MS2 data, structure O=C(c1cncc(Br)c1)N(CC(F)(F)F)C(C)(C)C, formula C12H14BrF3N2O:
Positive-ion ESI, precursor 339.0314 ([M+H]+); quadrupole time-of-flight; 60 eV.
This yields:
78.034 | 36; 79.042 | 62; 106.011 | 5; 118.053 | 9; 134.048 | 5; 155.945 | 96; 156.952 | 100; 157.960 | 75; 183.940 | 11; 183.964 | 4; 185.955 | 15; 194.956 | 6; 196.971 | 15; 204.050 | 4; 211.959 | 4; 212.966 | 14; 242.957 | 6; 262.963 | 11; 282.970 | 15
CCS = 166.0
